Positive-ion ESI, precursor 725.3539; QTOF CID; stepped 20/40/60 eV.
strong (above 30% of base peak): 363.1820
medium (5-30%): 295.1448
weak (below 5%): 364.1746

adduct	[2M+H]+
formula	C21H22N4O2
name	4-{2-methyl-5-[2-(1H-pyrazol-4-yl)piperidine-1-carbonyl]phenoxy}pyridine
smiles	Cc1ccc(C(=O)N2CCCCC2c2cn[nH]c2)cc1Oc1ccncc1
